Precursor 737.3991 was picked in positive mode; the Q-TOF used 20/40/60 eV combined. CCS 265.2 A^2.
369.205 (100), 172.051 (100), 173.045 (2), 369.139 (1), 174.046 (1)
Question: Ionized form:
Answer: [2M+H]+
Question: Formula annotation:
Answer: C19H24N6O2
Question: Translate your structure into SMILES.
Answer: CC(C)CN1CC2CN(C(=O)c3ccc(-c4ncn[nH]4)cc3)CCN2C1=O
